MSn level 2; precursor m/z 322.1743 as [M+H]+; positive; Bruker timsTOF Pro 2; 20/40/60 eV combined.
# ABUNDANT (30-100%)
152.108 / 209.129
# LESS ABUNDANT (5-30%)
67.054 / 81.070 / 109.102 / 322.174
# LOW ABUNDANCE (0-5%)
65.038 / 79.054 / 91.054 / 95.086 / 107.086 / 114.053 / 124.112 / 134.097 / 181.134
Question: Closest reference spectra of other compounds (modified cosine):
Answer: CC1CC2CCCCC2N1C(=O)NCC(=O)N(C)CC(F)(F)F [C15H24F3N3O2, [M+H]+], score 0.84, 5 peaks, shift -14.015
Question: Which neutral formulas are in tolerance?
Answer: C17H24FN3S (-1.5 ppm), C14H22F3N3O2 (+1.9 ppm), C12H19N9O2 (+2.7 ppm), C20H20FN3 (+9.0 ppm), C17H19N7 (-9.9 ppm); 27 CHNOPSFCl formulas within 10 ppm
Question: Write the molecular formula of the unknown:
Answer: C14H22F3N3O2
Question: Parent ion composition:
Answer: C14H23F3N3O2+
Question: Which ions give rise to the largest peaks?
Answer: 209.129 C11H17N2O2+, 109.102 C8H13+, 107.086 C8H11+, 81.070 C6H9+, 67.054 C5H7+
Question: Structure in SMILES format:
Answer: CN(CC(F)(F)F)C(=O)CNC(=O)N1CCC2CCCCC21
